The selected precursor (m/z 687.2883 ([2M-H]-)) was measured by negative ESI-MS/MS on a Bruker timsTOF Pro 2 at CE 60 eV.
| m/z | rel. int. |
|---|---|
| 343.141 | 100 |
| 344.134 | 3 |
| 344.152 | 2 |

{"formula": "C17H20N4O4", "smiles": "c1(NC(=O)CN2CCCCCC2=O)ccc2[nH]nc(C(=O)OC)c2c1"}
